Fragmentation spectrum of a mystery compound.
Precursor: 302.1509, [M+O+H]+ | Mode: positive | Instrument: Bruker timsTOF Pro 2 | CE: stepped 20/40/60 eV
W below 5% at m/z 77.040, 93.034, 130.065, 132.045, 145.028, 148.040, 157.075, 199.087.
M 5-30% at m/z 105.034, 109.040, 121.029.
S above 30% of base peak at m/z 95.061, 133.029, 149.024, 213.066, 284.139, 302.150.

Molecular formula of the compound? C16H19N3O2. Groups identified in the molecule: carboxylic acid, tertiary amine, benzene ring, piperidine, imidazole. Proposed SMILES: O=C(O)CN1CCCC(c2nc(-c3ccccc3)c[nH]2)C1.
